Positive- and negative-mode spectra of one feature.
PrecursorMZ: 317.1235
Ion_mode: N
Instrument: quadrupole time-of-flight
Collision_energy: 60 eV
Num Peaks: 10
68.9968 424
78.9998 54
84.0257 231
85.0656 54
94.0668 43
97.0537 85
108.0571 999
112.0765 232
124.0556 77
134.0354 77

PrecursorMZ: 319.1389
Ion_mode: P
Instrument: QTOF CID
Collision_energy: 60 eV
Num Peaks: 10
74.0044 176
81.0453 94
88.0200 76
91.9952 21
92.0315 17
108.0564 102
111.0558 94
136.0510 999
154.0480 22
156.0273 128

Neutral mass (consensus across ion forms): 318.1308 from 317.1235 as [M-H]-, 318.1316 from 319.1389 as [M+H]+
Question: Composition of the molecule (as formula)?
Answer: C13H17F3N4O2
Question: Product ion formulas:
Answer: from the [M+H]+ precursor, 156.0273 C4H5F3NO2+; 136.0510 C6H6N3O+; 111.0558 C5H7N2O+
Question: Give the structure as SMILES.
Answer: Cc1nnccc1NC(=O)N1CC(C(F)(F)F)OC(C)(C)C1
Question: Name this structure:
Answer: 2,2-dimethyl-N-(3-methylpyridazin-4-yl)-6-(trifluoromethyl)morpholine-4-carboxamide
